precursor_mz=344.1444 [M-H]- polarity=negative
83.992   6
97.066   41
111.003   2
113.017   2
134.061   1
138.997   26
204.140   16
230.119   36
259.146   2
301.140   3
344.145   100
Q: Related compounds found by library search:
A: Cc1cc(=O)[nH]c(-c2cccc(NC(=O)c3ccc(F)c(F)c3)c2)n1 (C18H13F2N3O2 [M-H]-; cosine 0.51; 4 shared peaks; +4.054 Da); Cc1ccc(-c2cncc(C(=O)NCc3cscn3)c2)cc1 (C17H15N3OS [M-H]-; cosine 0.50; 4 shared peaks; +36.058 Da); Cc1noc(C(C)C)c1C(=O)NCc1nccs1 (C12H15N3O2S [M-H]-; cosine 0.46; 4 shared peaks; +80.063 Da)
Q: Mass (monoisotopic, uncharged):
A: 345.1511
Q: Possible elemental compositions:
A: C13H26F2NO5P (0.0 ppm), C18H23N3O2S (+1.7 ppm), C13H23F4N3OS (+5.4 ppm), C14H27Cl2F2N3 (-9.7 ppm); 58 CHNOPSFCl formulas within 10 ppm
Q: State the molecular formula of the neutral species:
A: C18H23N3O2S
Q: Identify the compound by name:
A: 1-{[1-(hydroxymethyl)cyclopentyl](phenyl)methyl}-3-[(1,3-thiazol-2-yl)methyl]urea
Q: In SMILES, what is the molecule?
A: O=C(NCc1nccs1)NC(c1ccccc1)C1(CO)CCCC1
Q: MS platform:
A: Bruker timsTOF Pro 2
Q: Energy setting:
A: 20 eV
Q: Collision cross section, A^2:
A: 184.1
